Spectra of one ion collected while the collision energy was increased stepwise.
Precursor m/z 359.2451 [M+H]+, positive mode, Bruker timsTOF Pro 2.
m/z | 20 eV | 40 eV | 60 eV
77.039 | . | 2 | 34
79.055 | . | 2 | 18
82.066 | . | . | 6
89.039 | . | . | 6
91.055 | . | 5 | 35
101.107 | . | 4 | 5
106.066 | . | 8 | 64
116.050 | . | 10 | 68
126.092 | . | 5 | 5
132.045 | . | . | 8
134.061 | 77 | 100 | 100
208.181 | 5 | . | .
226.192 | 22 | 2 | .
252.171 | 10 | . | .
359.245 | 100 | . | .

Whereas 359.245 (C20H31N4O2+) is the most intense fragment under gentle conditions, 134.061 (C8H8NO+) prevails under harsh ones.
FRAGMENTS	252.171 C13H22N3O2+; 226.192 C12H24N3O+; 134.061 C8H8NO+; 116.050 C8H6N+; 106.066 C7H8N+; 91.055 C7H7+; 79.055 C6H7+; 77.039 C6H5+
FORMULA	C20H30N4O2
SMILES	CNc1ccccc1C(=O)N1CCC(CC(=O)N2CCN(C)CC2)CC1
